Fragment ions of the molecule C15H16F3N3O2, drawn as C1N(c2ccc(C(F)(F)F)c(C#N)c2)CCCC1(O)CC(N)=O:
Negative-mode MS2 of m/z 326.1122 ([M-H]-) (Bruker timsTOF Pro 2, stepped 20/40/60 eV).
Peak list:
# M/Z	RA [%]	ion
96.0446	6	C5H6NO-
130.0092	3	C8HFN-
150.0166	11	C8H2F2N-
169.0395	4
170.0225	74	C8H3F3N-
179.0606	10	C12H7N2-
185.0508	7	C11H6FN2-
200.0518	2
206.0501	9
207.0563	69
223.0879	2	C14H11N2O-
224.0204	9	C10H3F3N2O-
227.0625	31	C13H8FN2O-
247.0698	27
267.0753	100	C13H10F3N2O-
326.1119	3	C15H15F3N3O2-
